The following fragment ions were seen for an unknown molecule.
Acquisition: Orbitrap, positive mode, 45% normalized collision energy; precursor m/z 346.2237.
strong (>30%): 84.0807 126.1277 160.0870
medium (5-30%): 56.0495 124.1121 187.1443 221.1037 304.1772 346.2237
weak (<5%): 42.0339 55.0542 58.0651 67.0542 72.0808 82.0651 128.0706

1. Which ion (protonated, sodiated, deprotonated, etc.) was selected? [M+H]+
2. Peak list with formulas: 304.1772 C15H22N5O2+, 221.1037 C10H13N4O2+, 187.1443 C9H19N2O2+, 160.0870 C9H10N3+, 126.1277 C8H16N+, 124.1121 C8H14N+, 84.0807 C5H10N+, 56.0495 C3H6N+
3. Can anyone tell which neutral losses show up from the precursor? C3H6 (propene) to 304.1772
4. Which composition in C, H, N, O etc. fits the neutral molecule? C18H27N5O2
5. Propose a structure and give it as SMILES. Cc1cc(N2CC3OC(=O)N(C4CCN(C(C)C)CC4)C3C2)ncn1
